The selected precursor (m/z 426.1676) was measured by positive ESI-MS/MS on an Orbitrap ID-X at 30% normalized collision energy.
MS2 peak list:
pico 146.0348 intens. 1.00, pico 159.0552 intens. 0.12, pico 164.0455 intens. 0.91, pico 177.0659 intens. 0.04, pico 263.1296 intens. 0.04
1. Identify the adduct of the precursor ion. [M+H]+
2. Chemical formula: C23H19N7O2
3. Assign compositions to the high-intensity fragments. 263.1296 C16H15N4+, 177.0659 C9H9N2O2+, 159.0552 C9H7N2O+, 146.0348 C7H4N3O+
4. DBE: 18
5. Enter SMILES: Cc1cc(NC(=O)c2nn(C)c3ccccc23)ccc1NC(=O)c1cnn2cccnc12
